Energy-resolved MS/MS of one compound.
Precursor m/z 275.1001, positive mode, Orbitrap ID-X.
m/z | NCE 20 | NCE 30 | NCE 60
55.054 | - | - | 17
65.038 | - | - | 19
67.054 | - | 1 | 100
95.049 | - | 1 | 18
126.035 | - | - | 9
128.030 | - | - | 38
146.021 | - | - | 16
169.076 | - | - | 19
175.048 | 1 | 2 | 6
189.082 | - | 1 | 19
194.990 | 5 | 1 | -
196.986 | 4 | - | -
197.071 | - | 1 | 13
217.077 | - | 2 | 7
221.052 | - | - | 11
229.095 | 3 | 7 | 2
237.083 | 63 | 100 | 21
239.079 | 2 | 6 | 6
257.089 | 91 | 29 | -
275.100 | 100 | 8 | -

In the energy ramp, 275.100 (C12H14F3N2O2+) starts as the base peak and 67.054 (C5H7+) ends as it.
ADDUCT	[M+H]+
FRAGMENTS	257.089 C12H12F3N2O+; 237.083 C12H11F2N2O+; 221.052 C11H7F2N2O+; 189.082 C11H10FN2+; 169.076 C11H9N2+; 146.021 C6H3F3N+; 128.030 C6H4F2N+; 95.049 C6H7O+
FORMULA	C12H13F3N2O2
SMILES	CC1CN(c2ncccc2C(F)(F)F)CC1C(=O)O
